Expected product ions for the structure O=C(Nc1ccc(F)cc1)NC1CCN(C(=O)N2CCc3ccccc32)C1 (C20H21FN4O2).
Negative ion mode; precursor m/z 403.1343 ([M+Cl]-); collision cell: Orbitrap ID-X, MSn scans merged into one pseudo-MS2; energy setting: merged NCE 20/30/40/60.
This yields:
+++ (over 30%) at m/z 110.041 [C6H5FN-].
++ (5 to 30%) at m/z 367.157 [C20H20FN4O2-] 403.133 90.035 [C6H4N-].
+ (up to 5%) at m/z 50.003 [C3N-] 248.083 64.019 [C4H2N-].
